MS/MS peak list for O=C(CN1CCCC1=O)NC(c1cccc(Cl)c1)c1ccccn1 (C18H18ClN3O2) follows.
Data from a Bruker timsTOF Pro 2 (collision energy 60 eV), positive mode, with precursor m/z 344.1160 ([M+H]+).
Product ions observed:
above 30% of base peak: 167.074
5-30%: 98.061; 166.066
below 5%: 201.035; 202.042
